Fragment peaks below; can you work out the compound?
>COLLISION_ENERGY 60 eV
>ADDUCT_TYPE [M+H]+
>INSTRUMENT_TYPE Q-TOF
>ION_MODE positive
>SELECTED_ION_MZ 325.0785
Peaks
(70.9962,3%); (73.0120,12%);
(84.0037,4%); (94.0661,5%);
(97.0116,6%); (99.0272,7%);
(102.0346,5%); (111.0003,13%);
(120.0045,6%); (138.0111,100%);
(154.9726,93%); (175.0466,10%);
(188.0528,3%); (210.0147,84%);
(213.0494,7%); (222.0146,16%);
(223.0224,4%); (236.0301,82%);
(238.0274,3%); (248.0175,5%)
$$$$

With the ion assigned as [M+H]+, the free molecule has mass 325.0785 - 1.0073 = 324.0712.
Candidates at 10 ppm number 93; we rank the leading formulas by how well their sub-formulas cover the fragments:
C15H17ClN2O2S +4.0 ppm, 97%
C9H12F3N6O2P +0.2 ppm, 94%
C12H16Cl2F2N4 -2.4 ppm, 92%
The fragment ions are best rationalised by C15H17ClN2O2S (delta +4.0 ppm, RDBE 8).
The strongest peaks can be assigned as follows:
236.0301 C12H11ClNS+, loss of C3H7NO2
222.0146 C11H9ClNS+, loss of C4H9NO2
210.0147 C10H9ClNS+, loss of C5H9NO2
175.0466 C10H9NS+, loss of C5H9ClNO2
111.0003 C6H4Cl+, loss of C9H14N2O2S
Fragments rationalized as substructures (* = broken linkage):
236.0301 *C(C)c1sc(-c2ccc(Cl)cc2)nc1C
210.0147 *c1sc(-c2ccc(Cl)cc2)nc1C
175.0466 *c1ccc(-c2nc(C)c(*)s2)cc1
111.0003 *c1ccc(Cl)cc1
Spectrum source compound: COCC(=O)NC(C)c1sc(-c2ccc(Cl)cc2)nc1C, C15H17ClN2O2S.
